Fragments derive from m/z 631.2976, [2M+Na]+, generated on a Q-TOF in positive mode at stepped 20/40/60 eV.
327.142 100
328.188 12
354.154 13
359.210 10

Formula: C15H20N4O3
Fragments: 327.142 C15H20N4NaO3+
